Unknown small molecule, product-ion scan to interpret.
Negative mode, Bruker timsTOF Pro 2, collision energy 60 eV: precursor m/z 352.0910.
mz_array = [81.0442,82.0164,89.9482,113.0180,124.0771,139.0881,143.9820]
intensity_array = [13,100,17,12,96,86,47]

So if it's [M-H]-, the molecule itself is 352.0910 + 1.0073 = 353.0983 Da.
Taking C14H19N5O2S2 from the 99 candidates at 10 ppm (+0.7 ppm error, RDBE 8).
Here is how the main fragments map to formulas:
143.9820 C4H4N2S2-, loss of C10H14N3O2
139.0881 C7H11N2O-, loss of C7H7N3OS2
124.0771 C7H10NO-, loss of C7H8N4OS2
113.0180 C4H5N2S-, loss of C10H13N3O2S
81.0442 C4H5N2-, loss of C10H13N3O2S2
Fragments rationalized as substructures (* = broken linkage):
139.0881 *Nc1cc(C(C)(C)C)no1
124.0771 *c1cc(C(C)(C)C)no1
The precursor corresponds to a C14H19N5O2S2 species with structure CC(C)(C)c1cc(NC(=O)CSc2nnc(NC3CC3)s2)on1.
